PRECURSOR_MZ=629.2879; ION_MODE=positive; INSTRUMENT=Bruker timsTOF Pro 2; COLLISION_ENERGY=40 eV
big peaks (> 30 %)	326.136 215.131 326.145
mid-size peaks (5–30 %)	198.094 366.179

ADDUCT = [2M+Na]+
FORMULA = C15H18FN5O
RDBE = 9
SMILES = CN(C)c1ccc(C2CCCN2C(=O)c2cc(F)c[nH]2)nn1
